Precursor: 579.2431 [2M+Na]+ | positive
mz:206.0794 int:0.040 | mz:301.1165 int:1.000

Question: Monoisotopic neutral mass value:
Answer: 278.1267
Question: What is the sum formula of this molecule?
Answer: C14H18N2O4
Question: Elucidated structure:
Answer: O=C(O)C1CCCN(C(=O)CCn2ccccc2=O)C1
Question: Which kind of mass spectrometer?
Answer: Bruker timsTOF Pro 2
Question: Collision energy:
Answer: 40 eV
Question: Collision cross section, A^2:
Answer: 225.5
